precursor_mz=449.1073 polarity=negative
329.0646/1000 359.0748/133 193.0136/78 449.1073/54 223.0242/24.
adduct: [M-H]-
formula: C21H22O11
fragments: 359.0748 C18H15O8-; 329.0646 C17H13O7-; 193.0136 C9H5O5-
groups: ketone, phenol, alcohol, benzene ring
smiles: O=C1CC(c2ccc(O)c(O)c2)Oc2cc(O)c(C3OC(CO)C(O)C(O)C3O)c(O)c21
name: 2-(3,4-dihydroxyphenyl)-5,7-dihydroxy-6-[3,4,5-trihydroxy-6-(hydroxymethyl)oxan-2-yl]-2,3-dihydrochromen-4-one
main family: Fabaceae
instrument: Orbitrap ID-X
collision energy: 20% (normalized)
